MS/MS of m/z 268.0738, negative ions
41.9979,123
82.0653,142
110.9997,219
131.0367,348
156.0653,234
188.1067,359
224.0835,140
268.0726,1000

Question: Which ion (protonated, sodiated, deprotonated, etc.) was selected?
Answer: [M-H]-
Question: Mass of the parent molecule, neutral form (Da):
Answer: 269.0819
Question: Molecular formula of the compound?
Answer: C13H16ClNO3
Question: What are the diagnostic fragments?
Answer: 41.9979 = cyanate
Question: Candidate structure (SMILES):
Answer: CC(C)CC(NC(=O)c1ccccc1Cl)C(=O)O
Question: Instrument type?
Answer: Orbitrap ID-X
Question: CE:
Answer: NCE 30
